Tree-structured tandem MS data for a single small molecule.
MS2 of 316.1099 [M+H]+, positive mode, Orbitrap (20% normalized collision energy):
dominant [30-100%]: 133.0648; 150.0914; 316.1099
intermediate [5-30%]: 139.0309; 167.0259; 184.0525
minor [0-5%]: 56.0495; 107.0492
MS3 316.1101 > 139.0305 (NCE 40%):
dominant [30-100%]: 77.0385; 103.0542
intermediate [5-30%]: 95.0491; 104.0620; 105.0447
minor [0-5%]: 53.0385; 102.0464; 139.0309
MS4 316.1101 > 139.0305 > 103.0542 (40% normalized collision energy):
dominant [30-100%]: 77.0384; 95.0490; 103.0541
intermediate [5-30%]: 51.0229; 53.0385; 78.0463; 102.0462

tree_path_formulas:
C18H19ClNO2+ -(C10H11NO2)-> C8H8Cl+ -(ClH)-> C8H7+
{"formula": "C18H18ClNO2", "smiles": "O=C(CCc1cccc(Cl)c1)NCC1COc2ccccc21"}
